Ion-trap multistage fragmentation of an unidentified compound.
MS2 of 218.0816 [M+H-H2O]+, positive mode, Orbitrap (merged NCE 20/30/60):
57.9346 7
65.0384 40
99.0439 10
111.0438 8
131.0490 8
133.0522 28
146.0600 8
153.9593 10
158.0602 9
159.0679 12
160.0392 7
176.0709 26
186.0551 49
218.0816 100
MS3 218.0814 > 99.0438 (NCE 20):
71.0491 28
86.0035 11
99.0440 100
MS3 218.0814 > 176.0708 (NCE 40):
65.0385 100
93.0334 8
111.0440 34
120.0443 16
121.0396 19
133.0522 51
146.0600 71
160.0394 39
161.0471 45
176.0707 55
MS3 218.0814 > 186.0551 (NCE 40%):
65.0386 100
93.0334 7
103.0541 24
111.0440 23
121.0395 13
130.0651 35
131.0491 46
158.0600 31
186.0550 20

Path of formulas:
C12H12NO3+ -(C7H5NO)-> C5H7O2+
C12H12NO3+ -(C2H2O)-> C10H10NO2+
C12H12NO3+ -(CH4O)-> C11H8NO2+
What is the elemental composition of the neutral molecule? C12H13NO4. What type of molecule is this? Benzenoids > Phenols > 1-hydroxy-2-unsubstituted benzenoids. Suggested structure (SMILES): COC(=O)CC1CC(c2ccc(O)cc2)=NO1. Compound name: 3-(4-HYDROXYPHENYL)-4,5-DIHYDRO-5-ISOXAZOLE-ACETIC ACID METHYL ESTER.
